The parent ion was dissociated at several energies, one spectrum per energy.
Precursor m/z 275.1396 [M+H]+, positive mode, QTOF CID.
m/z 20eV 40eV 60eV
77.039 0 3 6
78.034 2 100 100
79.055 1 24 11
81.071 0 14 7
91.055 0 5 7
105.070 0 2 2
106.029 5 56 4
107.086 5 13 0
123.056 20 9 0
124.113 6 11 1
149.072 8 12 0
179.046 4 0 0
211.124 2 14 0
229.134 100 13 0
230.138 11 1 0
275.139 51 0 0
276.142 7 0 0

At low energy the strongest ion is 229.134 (C14H17N2O+), but at high energy 78.034 (C5H4N+) outgrows it.
{"fragments": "229.134 C14H17N2O+; 211.124 C14H15N2+; 149.072 C8H9N2O+; 124.113 C8H14N+; 123.056 C6H7N2O+; 107.086 C8H11+; 106.029 C6H4NO+; 81.071 C6H9+", "formula": "C15H18N2O3", "smiles": "O=C(O)C1CC2CCCCC2N1C(=O)c1ccccn1"}
